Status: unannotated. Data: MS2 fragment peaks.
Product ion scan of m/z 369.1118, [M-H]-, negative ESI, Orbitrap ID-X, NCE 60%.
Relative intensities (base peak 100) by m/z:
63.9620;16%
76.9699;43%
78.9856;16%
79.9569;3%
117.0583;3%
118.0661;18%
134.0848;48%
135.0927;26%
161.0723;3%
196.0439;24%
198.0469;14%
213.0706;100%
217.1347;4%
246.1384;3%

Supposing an [M-H]- ion, M works out to 369.1118 + 1.0073 = 370.1191 Da.
A 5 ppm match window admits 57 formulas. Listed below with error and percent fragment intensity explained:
C11H23ClN6O4S +0.2 ppm, 99%
C10H23N6O5PS +0.7 ppm, 100%
C16H22N2O6S -2.1 ppm, 100%
Tie-break: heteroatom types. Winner C16H22N2O6S (-2.1 ppm, RDBE 7); runner-up C10H23N6O5PS needs more element kinds.
So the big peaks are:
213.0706 C9H13N2O2S-, loss of C7H8O4
196.0439 C9H10NO2S-, loss of C7H11NO4
135.0927 C8H11N2-, loss of C8H10O6S
134.0848 C8H10N2-, loss of C8H11O6S
118.0661 C8H8N-, loss of C8H13NO6S
78.9856 CH3O2S-, loss of C15H18N2O4
76.9699 CHO2S-, loss of C15H20N2O4
Fragment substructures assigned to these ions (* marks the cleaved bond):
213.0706 *NC(C)c1cccc(NS(C)(=O)=O)c1
196.0439 *C(C)c1cccc(NS(C)(=O)=O)c1
135.0927 *Nc1cccc(C(C)N*)c1
134.0848 *Nc1cccc(C(C)N*)c1
Conclusion: 4-{[1-(3-methanesulfonamidophenyl)ethyl]carbamoyl}oxane-4-carboxylic acid, C16H22N2O6S, CC(NC(=O)C1(C(=O)O)CCOCC1)c1cccc(NS(C)(=O)=O)c1.
